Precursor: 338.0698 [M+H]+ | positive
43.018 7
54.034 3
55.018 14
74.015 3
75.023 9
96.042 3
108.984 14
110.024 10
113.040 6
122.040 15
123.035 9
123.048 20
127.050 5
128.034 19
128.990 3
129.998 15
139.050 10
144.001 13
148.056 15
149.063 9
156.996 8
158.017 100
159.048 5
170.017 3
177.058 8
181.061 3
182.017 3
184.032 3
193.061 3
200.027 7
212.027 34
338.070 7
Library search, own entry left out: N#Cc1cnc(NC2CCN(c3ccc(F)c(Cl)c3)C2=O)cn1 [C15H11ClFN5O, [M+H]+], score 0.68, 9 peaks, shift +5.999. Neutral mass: 337.0629. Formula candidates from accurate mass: C15H13ClFN3O3 (-1.3 ppm), C9H14F3NO9 (+1.4 ppm), C8H13ClFN9OS (-3.3 ppm); 46 CHNOPSFCl formulas within 5 ppm. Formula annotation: C15H13ClFN3O3. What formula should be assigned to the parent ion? C15H14ClFN3O3+. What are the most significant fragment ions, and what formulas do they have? 212.027 C10H8ClFNO+; 158.017 C7H6ClFN+; 148.056 C9H7FN+; 129.998 C6H4ClF+; 123.048 C7H6FN+. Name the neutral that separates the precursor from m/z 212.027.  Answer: C5H6N2O2. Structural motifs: amide; benzene ring; aryl fluoride; aryl chloride. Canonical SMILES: Cc1cc(C(=O)N2CC(C(=O)Nc3ccc(F)c(Cl)c3)C2)no1. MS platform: Orbitrap ID-X, MSn scans merged into one pseudo-MS2. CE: merged NCE 20/30/40/60.
